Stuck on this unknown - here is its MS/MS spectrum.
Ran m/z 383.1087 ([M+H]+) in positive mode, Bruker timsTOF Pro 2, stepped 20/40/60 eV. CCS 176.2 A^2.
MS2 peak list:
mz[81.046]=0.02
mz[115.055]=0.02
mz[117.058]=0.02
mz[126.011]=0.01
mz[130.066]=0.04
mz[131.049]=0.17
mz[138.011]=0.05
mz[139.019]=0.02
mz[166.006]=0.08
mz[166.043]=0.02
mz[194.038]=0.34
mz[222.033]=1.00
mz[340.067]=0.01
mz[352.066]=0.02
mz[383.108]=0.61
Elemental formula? C17H17ClF2N4O2. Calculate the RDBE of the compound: 10. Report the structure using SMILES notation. CN(Cc1nccn1C(F)F)C(=O)c1cc(N2CCCC2=O)ccc1Cl.
